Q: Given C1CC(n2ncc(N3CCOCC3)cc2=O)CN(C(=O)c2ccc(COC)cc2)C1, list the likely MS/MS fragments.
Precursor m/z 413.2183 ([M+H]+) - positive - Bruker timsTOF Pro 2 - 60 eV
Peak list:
89.0397: 55%
91.0551: 3%
118.0420: 7%
121.0656: 6%
149.0606: 100%
182.0933: 6%
Collision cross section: 207.2
